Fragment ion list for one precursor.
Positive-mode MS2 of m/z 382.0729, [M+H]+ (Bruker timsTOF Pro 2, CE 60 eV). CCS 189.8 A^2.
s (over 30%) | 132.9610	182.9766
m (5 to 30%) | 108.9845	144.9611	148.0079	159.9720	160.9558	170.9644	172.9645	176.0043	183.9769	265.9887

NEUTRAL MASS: 381.0647
FRAGMENTS: 160.9558 C6H3Cl2O+, 144.9611 C6H3Cl2+, 132.9610 C5H3Cl2+
FORMULA: C17H17Cl2N3O3
GROUPS: amide; benzene ring; morpholine; aryl chloride
SMILES: CCC1COCCN1C(=O)c1ccc(Oc2cccc(Cl)c2Cl)nn1
